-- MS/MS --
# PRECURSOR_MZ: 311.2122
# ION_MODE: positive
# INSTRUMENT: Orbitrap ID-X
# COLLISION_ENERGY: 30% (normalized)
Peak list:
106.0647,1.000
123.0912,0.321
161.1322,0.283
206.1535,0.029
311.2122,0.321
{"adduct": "[M+H]+", "candidate_formulas": "C12H28ClFN6 (+0.4 ppm), C20H26N2O (+1.3 ppm), C10H24F2N8O (+2.6 ppm), C19H31ClO (-4.6 ppm); 8 CHNOPSFCl formulas within 5 ppm", "formula": "C20H26N2O", "fragments": "161.1322 C12H17+, 123.0912 C7H11N2+, 106.0647 C7H8N+", "rdbe": "9", "smiles": "C(=O)(NCCc1ccccn1)C(C)c1ccc(CC(C)C)cc1", "name": "2-[4-(2-methylpropyl)phenyl]-N-[2-(pyridin-2-yl)ethyl]propanamide"}
